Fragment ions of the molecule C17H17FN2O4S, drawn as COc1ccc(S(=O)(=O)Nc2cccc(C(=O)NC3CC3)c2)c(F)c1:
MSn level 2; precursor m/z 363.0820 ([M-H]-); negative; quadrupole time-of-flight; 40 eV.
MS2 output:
137.0412: 57.7% / 175.0568: 53.0% / 181.0529: 53.8% / 235.0513: 30.3% / 244.0779: 100.0% / 264.0907: 72.4% / 284.0977: 46.4% / 363.0834: 33.2% C17H16FN2O4S-
CCS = 185.1
